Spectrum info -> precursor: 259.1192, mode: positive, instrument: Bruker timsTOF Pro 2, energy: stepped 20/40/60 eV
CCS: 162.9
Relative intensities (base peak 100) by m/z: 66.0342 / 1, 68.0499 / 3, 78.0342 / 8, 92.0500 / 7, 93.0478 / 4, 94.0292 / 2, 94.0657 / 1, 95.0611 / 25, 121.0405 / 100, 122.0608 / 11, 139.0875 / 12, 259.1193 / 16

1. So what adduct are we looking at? [M+H]+
2. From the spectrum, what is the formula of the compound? C13H14N4O2
3. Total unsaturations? 9
4. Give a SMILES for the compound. COc1ncccc1CNC(=O)Nc1cccnc1
